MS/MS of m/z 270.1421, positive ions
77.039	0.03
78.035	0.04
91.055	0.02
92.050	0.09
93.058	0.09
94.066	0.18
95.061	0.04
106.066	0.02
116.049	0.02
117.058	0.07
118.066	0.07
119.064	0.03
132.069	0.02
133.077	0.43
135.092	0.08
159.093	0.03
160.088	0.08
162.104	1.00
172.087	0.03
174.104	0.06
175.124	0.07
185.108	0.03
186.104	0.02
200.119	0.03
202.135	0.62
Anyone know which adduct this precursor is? [M+H]+
Formulas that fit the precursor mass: C15H21ClFN (+0.6 ppm), C13H17F2N3O (+3.2 ppm), C10H21F2N3OS (-9.3 ppm); 15 CHNOPSFCl formulas within 10 ppm
Predicted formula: C13H17F2N3O
Annotated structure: n1c(C)cc(N2CCC(OC(F)F)C2)nc1C1CC1
Instrument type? Bruker timsTOF Pro 2
CE: 60 eV
Collision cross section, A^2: 161.0
